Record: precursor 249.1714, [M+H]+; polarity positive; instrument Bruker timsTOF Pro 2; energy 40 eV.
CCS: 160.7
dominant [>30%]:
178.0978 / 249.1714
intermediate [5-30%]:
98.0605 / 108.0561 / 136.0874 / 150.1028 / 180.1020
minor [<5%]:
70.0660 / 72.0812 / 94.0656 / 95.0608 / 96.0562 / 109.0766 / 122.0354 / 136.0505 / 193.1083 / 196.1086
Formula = C13H20N4O
Fragments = 178.0978 C9H12N3O+, 136.0874 C7H10N3+, 98.0605 C5H8NO+
Diagnostic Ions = 70.0660 = pyrrolinium (proline/pyrrolidine immonium)
Smiles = CC1(C)CCc2nnc(C(=O)N3CCCC3)n2C1
